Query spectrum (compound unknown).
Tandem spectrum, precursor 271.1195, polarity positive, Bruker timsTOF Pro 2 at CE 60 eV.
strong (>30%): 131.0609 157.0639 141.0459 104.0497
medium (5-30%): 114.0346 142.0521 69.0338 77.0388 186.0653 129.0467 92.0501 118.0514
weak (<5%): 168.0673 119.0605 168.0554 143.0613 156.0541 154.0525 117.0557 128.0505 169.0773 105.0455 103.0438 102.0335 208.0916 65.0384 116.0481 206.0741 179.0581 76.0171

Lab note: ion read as [M+H]+, so M = 271.1195 - 1.0073 = 270.1122 Da.
21 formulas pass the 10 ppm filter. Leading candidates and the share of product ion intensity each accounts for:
C14H14N4O2 +2.0 ppm, 95%
C11H15FN4O3 -2.2 ppm, 64%
C12H19N2O3P -4.1 ppm, 66%
C9H15ClN8 +5.2 ppm, 51%
Top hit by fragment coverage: C14H14N4O2 [+2.0 ppm, RDBE 10]
How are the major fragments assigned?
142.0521 C9H6N2+, loss of C5H9N2O2
141.0459 C9H5N2+, loss of C5H10N2O2
114.0346 C8H4N+, loss of C6H11N3O2
104.0497 C7H6N+, loss of C7H9N3O2
69.0338 C4H5O+, loss of C10H10N4O
Pieces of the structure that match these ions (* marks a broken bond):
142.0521 *c1ccn(-c2ccccc2*)n1
141.0459 *c1ccn(-c2ccccc2*)n1
69.0338 *C(=O)C1CC1
We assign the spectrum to 1-(2-cyclopropaneamidophenyl)-1H-pyrazole-3-carboxamide, formula C14H14N4O2, SMILES NC(=O)c1ccn(-c2ccccc2NC(=O)C2CC2)n1.
